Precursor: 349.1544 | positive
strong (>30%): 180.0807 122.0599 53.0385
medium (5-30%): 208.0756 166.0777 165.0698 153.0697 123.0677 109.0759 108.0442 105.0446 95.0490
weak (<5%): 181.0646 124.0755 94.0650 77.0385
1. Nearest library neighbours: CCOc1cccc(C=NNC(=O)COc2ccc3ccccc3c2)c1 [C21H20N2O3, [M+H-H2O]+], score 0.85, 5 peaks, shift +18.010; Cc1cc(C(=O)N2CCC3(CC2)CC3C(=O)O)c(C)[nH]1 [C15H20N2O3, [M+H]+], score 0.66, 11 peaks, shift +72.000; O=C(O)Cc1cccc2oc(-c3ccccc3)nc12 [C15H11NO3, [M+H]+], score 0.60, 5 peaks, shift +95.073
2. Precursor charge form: [M+H]+
3. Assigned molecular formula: C21H20N2O3
4. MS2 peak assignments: 180.0807 C13H10N+; 165.0698 C13H9+; 122.0599 C7H8NO+; 108.0442 C6H6NO+; 53.0385 C4H5+
5. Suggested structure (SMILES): CC(=NNC(=O)C(O)(c1ccccc1)c1ccccc1)c1ccc(C)o1
6. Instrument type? Orbitrap ID-X
7. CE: 60% (normalized)
